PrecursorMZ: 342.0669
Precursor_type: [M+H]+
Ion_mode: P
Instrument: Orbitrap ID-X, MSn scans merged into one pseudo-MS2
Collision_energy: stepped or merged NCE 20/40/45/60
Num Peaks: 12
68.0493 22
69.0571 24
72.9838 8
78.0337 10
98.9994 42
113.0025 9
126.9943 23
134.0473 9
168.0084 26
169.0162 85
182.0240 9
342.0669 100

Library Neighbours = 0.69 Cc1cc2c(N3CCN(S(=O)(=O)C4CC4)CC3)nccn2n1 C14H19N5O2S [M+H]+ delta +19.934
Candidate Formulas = C14H16ClN3O3S (-1.4 ppm), C8H17ClN7O2PS (+1.7 ppm), C23H7N3O (+2.1 ppm), C9H19ClF3N3OS2 (-4.1 ppm); 56 CHNOPSFCl formulas within 5 ppm
Formula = C14H16ClN3O3S
Rdbe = 8
Smiles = O=S(=O)(C1CC1)N1CCN(c2nc3cc(Cl)ccc3o2)CC1
